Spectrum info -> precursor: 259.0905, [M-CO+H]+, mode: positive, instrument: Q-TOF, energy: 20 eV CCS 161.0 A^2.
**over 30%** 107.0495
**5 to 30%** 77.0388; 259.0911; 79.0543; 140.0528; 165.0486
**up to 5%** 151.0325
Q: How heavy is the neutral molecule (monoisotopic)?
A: 286.0776
Q: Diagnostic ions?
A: 77.0388 = phenyl
Q: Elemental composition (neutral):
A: C15H14N2O2S
Q: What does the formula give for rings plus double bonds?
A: 10
Q: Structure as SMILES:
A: Cc1sc(NC(=O)COc2ccccc2)c(C#N)c1C
